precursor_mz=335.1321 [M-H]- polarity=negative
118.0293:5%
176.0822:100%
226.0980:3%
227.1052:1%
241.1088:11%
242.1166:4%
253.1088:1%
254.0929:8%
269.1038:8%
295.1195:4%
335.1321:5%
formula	C16H18F2N4O2
smiles	FC(F)COc1ccc(C(=O)Nc2cc(C3CCCC3)[nH]n2)cn1
instrument	Orbitrap ID-X
collision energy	45% (normalized)
